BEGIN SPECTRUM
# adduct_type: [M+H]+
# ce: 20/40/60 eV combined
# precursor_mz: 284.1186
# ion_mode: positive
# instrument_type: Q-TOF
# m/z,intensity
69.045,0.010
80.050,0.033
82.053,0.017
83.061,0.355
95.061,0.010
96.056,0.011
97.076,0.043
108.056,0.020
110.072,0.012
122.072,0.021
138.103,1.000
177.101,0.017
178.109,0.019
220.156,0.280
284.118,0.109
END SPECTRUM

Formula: C11H17N5O2S
Smiles: c1(S(=O)(=O)Nc2cn(C)nc2C(C)C)cn(C)cn1
